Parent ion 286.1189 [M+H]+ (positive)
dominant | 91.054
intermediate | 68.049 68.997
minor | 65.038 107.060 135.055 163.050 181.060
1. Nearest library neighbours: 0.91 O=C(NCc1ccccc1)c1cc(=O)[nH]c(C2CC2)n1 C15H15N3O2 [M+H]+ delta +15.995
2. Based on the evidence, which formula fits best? C15H15N3O3
3. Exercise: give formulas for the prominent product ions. 91.054 C7H7+
4. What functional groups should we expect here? amide, benzene ring, pyrimidine
5. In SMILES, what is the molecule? O=C(NOCc1ccccc1)c1cnc(C2CC2)[nH]c1=O
6. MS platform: Orbitrap ID-X
7. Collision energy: 60% (normalized)
